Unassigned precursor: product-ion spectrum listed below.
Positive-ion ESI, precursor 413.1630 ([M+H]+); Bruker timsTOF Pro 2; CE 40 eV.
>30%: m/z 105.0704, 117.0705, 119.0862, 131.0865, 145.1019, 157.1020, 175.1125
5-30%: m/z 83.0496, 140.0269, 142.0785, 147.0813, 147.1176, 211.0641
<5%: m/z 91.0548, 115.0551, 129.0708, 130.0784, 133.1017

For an [M+H]+ ion, the uncharged species has mass 413.1630 - 1.0073 = 412.1557 Da.
Accurate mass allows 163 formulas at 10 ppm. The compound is C23H25ClN2O3 (+0.9 ppm, 12 rings plus double bonds).
Major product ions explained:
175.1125 C12H15O+, loss of C11H11ClN2O2
145.1019 C11H13+, loss of C12H13ClN2O3
131.0865 C10H11+, loss of C13H15ClN2O3
119.0862 C9H11+, loss of C14H15ClN2O3
105.0704 C8H9+, loss of C15H17ClN2O3
Here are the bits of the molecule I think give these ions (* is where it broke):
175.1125 *C1(c2ccc(C)cc2)CCOCC1
ID: C1CC(C(=O)NC2CCN(c3cccc(Cl)c3)C2=O)(c2ccc(C)cc2)CCO1  FORMULA: C23H25ClN2O3
